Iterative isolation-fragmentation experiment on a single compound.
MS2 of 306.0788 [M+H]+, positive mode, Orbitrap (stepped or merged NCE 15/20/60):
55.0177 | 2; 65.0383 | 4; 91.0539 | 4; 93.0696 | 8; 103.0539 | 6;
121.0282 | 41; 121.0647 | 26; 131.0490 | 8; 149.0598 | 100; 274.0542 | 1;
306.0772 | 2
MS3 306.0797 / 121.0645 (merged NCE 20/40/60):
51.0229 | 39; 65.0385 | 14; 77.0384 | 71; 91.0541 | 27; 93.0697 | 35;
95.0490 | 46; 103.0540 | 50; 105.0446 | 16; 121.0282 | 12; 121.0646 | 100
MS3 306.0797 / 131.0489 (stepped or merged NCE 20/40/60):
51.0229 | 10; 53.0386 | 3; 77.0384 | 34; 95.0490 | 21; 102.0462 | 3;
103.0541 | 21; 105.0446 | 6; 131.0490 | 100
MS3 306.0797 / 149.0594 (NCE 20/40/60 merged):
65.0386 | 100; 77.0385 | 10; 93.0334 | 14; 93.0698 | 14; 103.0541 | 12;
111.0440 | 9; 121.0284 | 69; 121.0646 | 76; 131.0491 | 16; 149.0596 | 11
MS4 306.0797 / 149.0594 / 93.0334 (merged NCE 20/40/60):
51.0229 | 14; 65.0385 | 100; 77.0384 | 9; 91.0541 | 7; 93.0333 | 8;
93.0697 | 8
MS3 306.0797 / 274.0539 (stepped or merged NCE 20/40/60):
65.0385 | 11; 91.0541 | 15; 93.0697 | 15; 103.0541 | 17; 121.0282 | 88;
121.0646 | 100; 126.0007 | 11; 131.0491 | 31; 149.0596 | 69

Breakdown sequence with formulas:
C15H16NO4S+, minus C7H7NO3S gives C8H9O+
C15H16NO4S+, minus C6H9NO3S gives C9H7O+
C15H16NO4S+, minus C6H7NO2S gives C9H9O2+, minus C3H4O gives C6H5O+
C15H16NO4S+, minus CH4O gives C14H12NO3S+
{"formula": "C15H15NO4S", "smiles": "CCOc1ccccc1C(=O)Nc1ccsc1C(=O)OC"}
